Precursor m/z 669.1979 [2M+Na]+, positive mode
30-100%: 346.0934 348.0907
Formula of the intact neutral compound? C15H18ClN3O3. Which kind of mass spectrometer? Bruker timsTOF Pro 2. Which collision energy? 20 eV. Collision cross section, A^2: 239.9.
